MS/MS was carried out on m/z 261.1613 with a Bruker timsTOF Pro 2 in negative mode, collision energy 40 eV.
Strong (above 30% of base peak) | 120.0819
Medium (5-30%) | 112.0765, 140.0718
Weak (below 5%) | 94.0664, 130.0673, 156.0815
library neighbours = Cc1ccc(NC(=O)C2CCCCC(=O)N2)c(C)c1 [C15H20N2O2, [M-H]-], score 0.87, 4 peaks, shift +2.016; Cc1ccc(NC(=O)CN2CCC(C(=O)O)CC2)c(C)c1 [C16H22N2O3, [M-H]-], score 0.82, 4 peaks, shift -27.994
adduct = [M-H]-
formula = C15H22N2O2
precursor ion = C15H21N2O2-
groups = amide; benzene ring
smiles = CCCNC(=O)CCC(=O)Nc1c(C)cccc1C
